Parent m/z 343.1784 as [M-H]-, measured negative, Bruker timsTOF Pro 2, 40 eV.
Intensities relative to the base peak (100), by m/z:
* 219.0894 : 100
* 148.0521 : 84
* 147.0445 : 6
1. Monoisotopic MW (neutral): 344.1848
2. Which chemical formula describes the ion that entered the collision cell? C18H23N4O3-
3. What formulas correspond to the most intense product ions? 219.0894 C10H11N4O2-; 148.0521 C7H6N3O-
4. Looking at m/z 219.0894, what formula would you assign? C10H11N4O2-
5. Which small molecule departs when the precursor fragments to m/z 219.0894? C8H12O
6. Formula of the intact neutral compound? C18H24N4O3
7. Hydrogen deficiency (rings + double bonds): 9
8. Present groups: amide, benzene ring, imidazole
9. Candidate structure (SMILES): CC(NC(=O)CC1CCCCC1)C(=O)Nc1ccc2[nH]c(=O)[nH]c2c1
